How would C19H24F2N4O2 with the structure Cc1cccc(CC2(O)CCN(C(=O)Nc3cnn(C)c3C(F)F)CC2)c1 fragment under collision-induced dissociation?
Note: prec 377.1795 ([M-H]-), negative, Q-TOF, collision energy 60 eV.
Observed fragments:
[96.045, 50] C5H6NO-,
[105.071, 96] C8H9-,
[107.012, 87],
[121.051, 67],
[126.047, 100],
[135.030, 75],
[149.047, 59] C6H5N4O-,
[161.047, 79] C7H5N4O-
CCS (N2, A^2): 196.7
